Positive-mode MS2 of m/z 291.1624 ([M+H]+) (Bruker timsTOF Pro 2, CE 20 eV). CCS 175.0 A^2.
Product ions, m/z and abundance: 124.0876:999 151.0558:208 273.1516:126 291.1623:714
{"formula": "C15H19FN4O", "smiles": "Cc1cc(C(=O)NCCc2nnc(C)n2C)cc(C)c1F"}
